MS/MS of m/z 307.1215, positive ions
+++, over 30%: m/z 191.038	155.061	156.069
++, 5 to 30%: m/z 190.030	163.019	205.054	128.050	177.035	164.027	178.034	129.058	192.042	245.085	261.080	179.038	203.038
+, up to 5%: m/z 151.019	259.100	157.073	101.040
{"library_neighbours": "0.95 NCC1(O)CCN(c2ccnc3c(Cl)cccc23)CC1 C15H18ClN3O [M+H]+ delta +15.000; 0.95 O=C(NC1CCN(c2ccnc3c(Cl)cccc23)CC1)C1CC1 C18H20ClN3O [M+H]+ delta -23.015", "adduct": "[M+H]+", "formula": "C16H19ClN2O2", "smiles": "COCC1(O)CCN(c2ccnc3c(Cl)cccc23)CC1", "name": "1-(8-chloroquinolin-4-yl)-4-(methoxymethyl)piperidin-4-ol", "instrument": "Bruker timsTOF Pro 2", "collision_energy": "60 eV", "ccs": "168.9"}
